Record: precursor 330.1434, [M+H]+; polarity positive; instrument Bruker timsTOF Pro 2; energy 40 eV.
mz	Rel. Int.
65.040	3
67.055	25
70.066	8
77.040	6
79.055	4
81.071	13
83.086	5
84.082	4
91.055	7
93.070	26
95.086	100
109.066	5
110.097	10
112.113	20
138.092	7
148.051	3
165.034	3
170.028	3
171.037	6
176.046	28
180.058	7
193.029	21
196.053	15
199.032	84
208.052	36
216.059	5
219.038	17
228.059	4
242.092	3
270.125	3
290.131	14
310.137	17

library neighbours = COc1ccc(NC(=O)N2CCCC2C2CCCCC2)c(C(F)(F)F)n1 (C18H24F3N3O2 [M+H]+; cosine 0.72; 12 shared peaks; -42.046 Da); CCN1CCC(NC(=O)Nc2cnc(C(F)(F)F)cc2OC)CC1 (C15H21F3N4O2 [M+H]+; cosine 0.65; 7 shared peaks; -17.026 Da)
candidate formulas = C13H23F3NO3P (-1.9 ppm), C14H23ClF3NO2 (-2.5 ppm), C15H18F3N3O2 (+3.1 ppm); 48 CHNOPSFCl formulas within 10 ppm
formula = C15H18F3N3O2
rdbe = 7
groups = methoxy; urea; pyridine; pyrrolidine; trifluoromethyl
smiles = COc1ccc(NC(=O)N2CCC(C3CC3)C2)c(C(F)(F)F)n1
